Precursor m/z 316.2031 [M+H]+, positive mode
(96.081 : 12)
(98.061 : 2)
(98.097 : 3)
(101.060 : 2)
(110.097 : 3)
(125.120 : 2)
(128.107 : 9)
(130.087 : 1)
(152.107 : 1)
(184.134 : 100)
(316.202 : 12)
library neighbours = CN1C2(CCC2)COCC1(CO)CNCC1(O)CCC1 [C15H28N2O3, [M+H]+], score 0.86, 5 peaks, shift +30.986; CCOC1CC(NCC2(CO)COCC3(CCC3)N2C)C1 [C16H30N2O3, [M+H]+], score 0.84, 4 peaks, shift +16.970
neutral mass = 315.1947
candidate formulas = C18H25N3O2 (+3.6 ppm), C8H23F2N9O2 (+4.9 ppm), C15H26F5N (-8.6 ppm); 19 CHNOPSFCl formulas within 10 ppm
formula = C18H25N3O2
fragments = 184.134 C10H18NO2+; 128.107 C7H14NO+; 110.097 C7H12N+; 96.081 C6H10N+
groups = ester; methoxy; tertiary amine; benzene ring; piperidine; imidazole
smiles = COC(=O)C(C)CN1CCC(n2c(C)nc3ccccc32)CC1
name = methyl 2-methyl-3-[4-(2-methyl-1H-1,3-benzodiazol-1-yl)piperidin-1-yl]propanoate
instrument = Bruker timsTOF Pro 2
collision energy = stepped 20/40/60 eV
ccs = 180.0
